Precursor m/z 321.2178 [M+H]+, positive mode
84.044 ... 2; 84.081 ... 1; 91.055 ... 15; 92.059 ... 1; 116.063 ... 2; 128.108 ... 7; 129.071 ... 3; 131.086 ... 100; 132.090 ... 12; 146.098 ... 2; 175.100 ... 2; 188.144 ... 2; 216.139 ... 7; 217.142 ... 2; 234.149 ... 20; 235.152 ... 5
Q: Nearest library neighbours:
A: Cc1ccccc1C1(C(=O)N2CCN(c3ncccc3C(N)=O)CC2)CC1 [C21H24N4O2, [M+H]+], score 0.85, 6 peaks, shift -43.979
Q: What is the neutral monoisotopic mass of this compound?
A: 320.2100
Q: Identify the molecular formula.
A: C18H28N2O3
Q: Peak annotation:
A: 234.149 C14H20NO2+, 216.139 C14H18NO+, 131.086 C10H11+, 129.071 C10H9+, 128.108 C7H14NO+, 91.055 C7H7+
Q: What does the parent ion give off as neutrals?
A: C4H9NO (morpholine) to 234.149
Q: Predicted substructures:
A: amide; alcohol; tertiary amine; benzene ring; morpholine
Q: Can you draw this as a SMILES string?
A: CC(CNC(=O)C(CCCO)c1ccccc1)N1CCOCC1
Q: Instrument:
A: Bruker timsTOF Pro 2
Q: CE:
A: 40 eV
Q: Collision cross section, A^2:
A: 176.8
